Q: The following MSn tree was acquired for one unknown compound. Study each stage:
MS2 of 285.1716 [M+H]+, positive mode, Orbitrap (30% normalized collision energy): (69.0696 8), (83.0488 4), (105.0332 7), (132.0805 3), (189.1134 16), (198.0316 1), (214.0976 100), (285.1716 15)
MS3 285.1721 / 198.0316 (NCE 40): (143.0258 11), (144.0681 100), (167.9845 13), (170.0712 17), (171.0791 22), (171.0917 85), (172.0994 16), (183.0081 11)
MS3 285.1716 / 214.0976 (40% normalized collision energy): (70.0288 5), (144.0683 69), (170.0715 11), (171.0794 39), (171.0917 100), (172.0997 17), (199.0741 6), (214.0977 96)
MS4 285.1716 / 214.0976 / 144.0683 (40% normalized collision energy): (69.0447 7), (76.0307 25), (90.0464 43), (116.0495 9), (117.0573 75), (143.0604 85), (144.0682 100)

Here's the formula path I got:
C16H21N4O+, minus C4H9N gives C12H12N3O+, minus C3H4NO gives C9H8N2+
Elemental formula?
C16H20N4O
Molecular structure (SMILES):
CC(NC(=O)N1CCCC1)c1ccc(-n2ccnc2)cc1
